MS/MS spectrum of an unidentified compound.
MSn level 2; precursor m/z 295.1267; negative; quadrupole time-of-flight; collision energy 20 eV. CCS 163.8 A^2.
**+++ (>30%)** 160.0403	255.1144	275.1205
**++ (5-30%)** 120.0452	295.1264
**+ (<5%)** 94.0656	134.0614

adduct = [M-H]-
formula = C15H18F2N2O2
smiles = C1(F)(F)CCN(C(=O)CNC(=O)c2ccccc2)CC1C
